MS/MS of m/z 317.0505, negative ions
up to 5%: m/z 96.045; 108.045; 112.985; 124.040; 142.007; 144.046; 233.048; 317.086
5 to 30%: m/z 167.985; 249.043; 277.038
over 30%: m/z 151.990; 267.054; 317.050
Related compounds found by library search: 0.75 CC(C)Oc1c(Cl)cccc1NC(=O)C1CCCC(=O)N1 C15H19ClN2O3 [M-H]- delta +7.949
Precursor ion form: [M-H]-
Calc. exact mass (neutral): 318.0583
Candidate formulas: C11H9F3N4O4 (+0.6 ppm), C13H13ClF2N2O3 (-1.6 ppm), C13H16Cl2F4 (+4.0 ppm), C8H16ClFN4O4S (+4.1 ppm), C10H13F3O8 (+4.8 ppm); 38 CHNOPSFCl formulas within 5 ppm
State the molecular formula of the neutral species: C13H13ClF2N2O3
What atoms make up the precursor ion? C13H12ClF2N2O3-
Peak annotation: 277.038 C13H10ClN2O3-; 267.054 C12H12ClN2O3-; 249.043 C12H10ClN2O2-; 167.985 C7H3ClNO2-; 151.990 C7H3ClNO-
Unsaturation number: 7
Canonical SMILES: O=C1CCCC(C(=O)Nc2ccc(Cl)cc2OC(F)F)N1
Instrument: Orbitrap ID-X
Energy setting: 20% (normalized)
